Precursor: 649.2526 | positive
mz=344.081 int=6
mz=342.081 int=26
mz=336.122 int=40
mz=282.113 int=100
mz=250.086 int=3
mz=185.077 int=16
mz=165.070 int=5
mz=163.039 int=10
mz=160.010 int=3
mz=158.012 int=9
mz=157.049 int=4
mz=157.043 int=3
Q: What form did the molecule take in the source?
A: [2M+Na]+
Q: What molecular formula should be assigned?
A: C18H19NO4
Q: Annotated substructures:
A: ester, amide, methoxy, benzene ring
Q: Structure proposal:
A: COC(=O)c1cccc(C(=O)Nc2cccc(C(C)OC)c2)c1
Q: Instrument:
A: Bruker timsTOF Pro 2
Q: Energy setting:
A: 20/40/60 eV combined
Q: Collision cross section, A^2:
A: 237.5
